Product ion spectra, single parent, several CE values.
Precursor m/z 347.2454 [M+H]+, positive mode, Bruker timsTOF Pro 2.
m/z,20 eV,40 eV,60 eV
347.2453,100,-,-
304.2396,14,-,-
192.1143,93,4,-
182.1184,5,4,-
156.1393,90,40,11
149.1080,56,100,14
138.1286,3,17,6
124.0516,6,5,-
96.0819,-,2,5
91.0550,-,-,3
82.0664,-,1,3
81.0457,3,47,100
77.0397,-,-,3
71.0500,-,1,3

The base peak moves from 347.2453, C19H31N4O2+, at the lowest energy to 81.0457, C4H5N2+, at the highest.
Give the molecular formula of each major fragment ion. 192.1143 C10H14N3O+; 156.1393 C9H18NO+; 149.1080 C9H13N2+; 138.1286 C9H16N+; 81.0457 C4H5N2+
So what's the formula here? C19H30N4O2
Identify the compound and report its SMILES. O=C(NCc1ccn(C2CCCC2)n1)N1CCC(C2CCCO2)CC1
